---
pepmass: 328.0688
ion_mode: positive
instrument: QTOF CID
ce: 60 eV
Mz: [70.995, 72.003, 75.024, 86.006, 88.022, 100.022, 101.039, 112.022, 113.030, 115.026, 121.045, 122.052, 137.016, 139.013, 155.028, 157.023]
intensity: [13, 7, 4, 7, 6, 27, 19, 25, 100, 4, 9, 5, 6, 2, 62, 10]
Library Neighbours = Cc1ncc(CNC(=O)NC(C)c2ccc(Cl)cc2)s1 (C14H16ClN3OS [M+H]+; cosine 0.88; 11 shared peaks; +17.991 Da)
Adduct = [M+H]+
Neutral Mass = 327.0608
Candidate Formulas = C7H6F5N9O (-0.1 ppm), C11H18FNO5S2 (+1.5 ppm), C14H15ClFN3OS (+2.1 ppm), C9H18ClN5O2S2 (+7.6 ppm), C12H19Cl2NO5 (-7.7 ppm); 79 CHNOPSFCl formulas within 10 ppm
Formula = C14H15ClFN3OS
Fragments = 155.028 C6H7N2OS+; 121.045 C8H6F+; 101.039 C8H5+; 100.022 C4H6NS+; 86.006 C3H4NS+
Smiles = Cc1ncc(CNC(=O)NC(C)c2ccc(F)cc2Cl)s1
